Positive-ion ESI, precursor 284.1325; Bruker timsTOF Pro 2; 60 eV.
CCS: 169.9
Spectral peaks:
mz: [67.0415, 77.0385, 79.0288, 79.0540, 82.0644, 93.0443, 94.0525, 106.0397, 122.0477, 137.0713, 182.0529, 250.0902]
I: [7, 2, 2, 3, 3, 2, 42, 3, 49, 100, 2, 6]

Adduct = [M+H]+
Formula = C12H15F2N5O
Smiles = CC(C)c1cc(C(=O)Nc2cnn(CC(F)F)c2)n[nH]1
